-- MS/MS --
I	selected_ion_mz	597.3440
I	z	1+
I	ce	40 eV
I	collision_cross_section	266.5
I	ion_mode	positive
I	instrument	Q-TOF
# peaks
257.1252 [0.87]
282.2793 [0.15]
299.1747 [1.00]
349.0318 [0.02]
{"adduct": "[2M+H]+", "formula": "C18H22N2O2", "precursor_ion": "C36H45N4O4+"}
